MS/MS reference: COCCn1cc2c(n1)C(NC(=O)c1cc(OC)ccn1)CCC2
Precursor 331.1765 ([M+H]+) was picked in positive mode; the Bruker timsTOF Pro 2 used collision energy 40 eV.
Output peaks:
79.054 (2), 94.065 (3), 106.066 (4), 108.045 (2), 119.061 (2), 120.081 (4), 121.076 (23), 132.068 (3), 147.092 (33), 179.119 (100)
Collision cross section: 179.4
